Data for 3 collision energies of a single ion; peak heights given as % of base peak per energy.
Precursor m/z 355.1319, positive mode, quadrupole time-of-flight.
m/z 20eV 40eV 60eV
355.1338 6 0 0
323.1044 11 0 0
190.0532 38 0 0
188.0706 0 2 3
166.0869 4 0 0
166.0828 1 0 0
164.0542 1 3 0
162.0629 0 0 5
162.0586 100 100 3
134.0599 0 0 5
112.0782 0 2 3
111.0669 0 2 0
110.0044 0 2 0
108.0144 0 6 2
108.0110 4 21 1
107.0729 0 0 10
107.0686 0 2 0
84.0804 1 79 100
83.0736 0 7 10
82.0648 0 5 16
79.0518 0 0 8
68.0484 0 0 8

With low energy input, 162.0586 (C6H12NO2S+) is the prominent product ion; with high energy input, 84.0804 (C5H10N+) is.
Question: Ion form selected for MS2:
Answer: [M+H]+
Question: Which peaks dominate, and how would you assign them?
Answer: 323.1044 C15H19N2O4S+, 190.0532 C7H12NO3S+, 162.0586 C6H12NO2S+, 108.0110 C2H6NO2S+, 84.0804 C5H10N+, 83.0736 C5H9N+, 82.0648 C5H8N+
Question: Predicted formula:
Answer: C16H22N2O5S
Question: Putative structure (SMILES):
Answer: COC(=O)c1cccc(NC(=O)C2CCN(S(C)(=O)=O)CC2)c1C
